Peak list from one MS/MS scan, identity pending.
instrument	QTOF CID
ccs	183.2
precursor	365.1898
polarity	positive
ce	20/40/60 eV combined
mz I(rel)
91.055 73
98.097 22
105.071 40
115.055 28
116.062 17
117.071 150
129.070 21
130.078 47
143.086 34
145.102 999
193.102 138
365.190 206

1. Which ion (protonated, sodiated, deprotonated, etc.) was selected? [M+H]+
2. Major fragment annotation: 145.102 C11H13+, 130.078 C10H10+, 117.071 C9H9+, 105.071 C8H9+, 91.055 C7H7+
3. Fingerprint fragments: 91.055 = benzyl/tropylium
4. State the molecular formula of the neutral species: C19H28N2O3S
5. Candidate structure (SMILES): CC1(C(=O)N2CCC(CNS(C)(=O)=O)CC2)CCc2ccccc2C1
